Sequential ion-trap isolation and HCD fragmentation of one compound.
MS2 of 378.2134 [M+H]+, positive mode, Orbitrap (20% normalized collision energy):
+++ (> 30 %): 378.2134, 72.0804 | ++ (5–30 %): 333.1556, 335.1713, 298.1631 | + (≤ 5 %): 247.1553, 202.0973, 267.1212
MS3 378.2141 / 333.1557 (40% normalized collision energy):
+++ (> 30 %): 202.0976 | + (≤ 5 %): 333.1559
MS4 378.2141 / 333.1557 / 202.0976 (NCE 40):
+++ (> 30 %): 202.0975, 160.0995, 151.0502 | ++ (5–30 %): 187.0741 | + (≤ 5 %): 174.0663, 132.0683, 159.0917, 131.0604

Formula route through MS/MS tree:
C18H28N5O4+, minus C2H7N gives C16H21N4O4+, minus C5H9NO3 gives C11H12N3O+
Write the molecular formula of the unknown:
C18H27N5O4
Connectivity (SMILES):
O(C)C(=O)C1CN(C(=O)NCc2ccnc(N3CCN(C)CC3)c2)CCO1
